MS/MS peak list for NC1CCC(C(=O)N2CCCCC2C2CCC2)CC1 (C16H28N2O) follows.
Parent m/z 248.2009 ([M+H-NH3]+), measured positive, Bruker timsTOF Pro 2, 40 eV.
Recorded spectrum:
67.055 9 C5H7+
77.039 3 C6H5+
79.055 25 C6H7+
81.070 100 C6H9+
83.086 2 C6H11+
86.060 4 C4H8NO+
93.070 5 C7H9+
95.086 10 C7H11+
100.076 6 C5H10NO+
109.065 3 C7H9O+
110.097 3 C7H12N+
121.101 2 C9H13+
123.117 6 C9H15+
138.128 5 C9H16N+
140.144 15 C9H18N+
166.122 10 C10H16NO+
248.201 31 C16H26NO+
